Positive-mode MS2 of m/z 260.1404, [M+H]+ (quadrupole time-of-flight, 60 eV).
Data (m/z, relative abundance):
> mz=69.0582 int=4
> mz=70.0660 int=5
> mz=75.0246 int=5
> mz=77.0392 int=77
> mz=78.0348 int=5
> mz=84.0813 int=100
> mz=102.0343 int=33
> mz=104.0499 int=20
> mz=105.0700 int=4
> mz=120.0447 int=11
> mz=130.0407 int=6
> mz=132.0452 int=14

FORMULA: C14H17N3O2
GROUPS: amide; secondary amine; benzene ring
SMILES: CC(NC1CC1)C(=O)NCc1noc2ccccc12
